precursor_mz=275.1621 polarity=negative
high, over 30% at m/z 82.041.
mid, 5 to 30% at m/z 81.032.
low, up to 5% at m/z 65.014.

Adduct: [M-H]-
Formula: C13H20N6O
Fragments: 82.041 C3H4N3-
Rdbe: 7
Smiles: CCn1cc(NC(=O)Nc2ccnn2CC(C)C)cn1
Name: 3-(1-ethyl-1H-pyrazol-4-yl)-1-[1-(2-methylpropyl)-1H-pyrazol-5-yl]urea
Instrument: Bruker timsTOF Pro 2
Collision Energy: 60 eV
Ccs: 172.4
